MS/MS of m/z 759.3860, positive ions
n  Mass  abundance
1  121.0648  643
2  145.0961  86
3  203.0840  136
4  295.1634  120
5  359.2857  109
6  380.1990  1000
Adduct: [2M+H]+. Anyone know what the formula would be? C22H25N3O3. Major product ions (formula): 121.0648 C8H9O+. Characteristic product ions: 121.0648 = methoxybenzyl. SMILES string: COc1ccc(CN(C(=O)c2ccc3c(c2)CCC(N)C(=O)N3)C2CC2)cc1. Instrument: Bruker timsTOF Pro 2. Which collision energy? 40 eV. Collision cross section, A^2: 271.5.
